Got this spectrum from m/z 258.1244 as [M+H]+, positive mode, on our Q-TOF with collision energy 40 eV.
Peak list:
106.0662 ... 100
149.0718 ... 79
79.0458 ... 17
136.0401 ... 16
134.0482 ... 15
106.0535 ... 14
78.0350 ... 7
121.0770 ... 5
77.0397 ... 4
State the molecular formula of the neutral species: C14H15N3O2. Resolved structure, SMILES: CC(NC(=O)c1cc(C2CC2)on1)c1cccnc1. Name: 5-cyclopropyl-N-[1-(pyridin-3-yl)ethyl]-1,2-oxazole-3-carboxamide.
